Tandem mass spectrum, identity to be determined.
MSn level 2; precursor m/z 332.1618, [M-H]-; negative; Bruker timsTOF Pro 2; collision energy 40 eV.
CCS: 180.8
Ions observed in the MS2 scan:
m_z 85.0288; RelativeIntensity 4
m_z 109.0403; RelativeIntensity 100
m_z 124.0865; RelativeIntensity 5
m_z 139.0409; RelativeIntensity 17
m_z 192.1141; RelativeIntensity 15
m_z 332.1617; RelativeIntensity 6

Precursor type [M-H]-; M(neutral) = 332.1618 + 1.0073 = 333.1691 Da.
32 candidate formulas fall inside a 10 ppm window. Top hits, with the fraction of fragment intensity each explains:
C17H23N3O4 +0.7 ppm, 100%
C10H23N9O2S -1.4 ppm, 100%
C14H24FN3O5 -2.8 ppm, 100%
C12H24ClN7O2 +3.2 ppm, 100%
C13H19N9O2 +8.7 ppm, 100%
The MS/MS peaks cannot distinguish C17H23N3O4 from C13H19N9O2. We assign C17H23N3O4 (+0.7 ppm error, RDBE 8).
Proposed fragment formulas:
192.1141 C10H14N3O-, loss of C7H8O3
139.0409 C7H7O3-, loss of C10H15N3O
124.0865 C6H10N3-, loss of C11H12O4
109.0403 C5H5N2O-, loss of C12H17NO3
85.0288 C4H5O2-, loss of C13H17N3O2
Substructure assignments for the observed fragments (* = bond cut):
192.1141 *N1CCCC(c2noc(C3CC3)n2)C1
139.0409 *C(=O)C1CCC(C(=O)O)C1
109.0403 *c1noc(C2CC2)n1
Identified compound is rac-(1R,3S)-3-[3-(5-cyclopropyl-1,2,4-oxadiazol-3-yl)piperidine-1-carbonyl]cyclopentane-1-carboxylic acid; C17H23N3O4; C1(c2nc(C3CCCN(C(=O)C4CCC(C(=O)O)C4)C3)no2)CC1
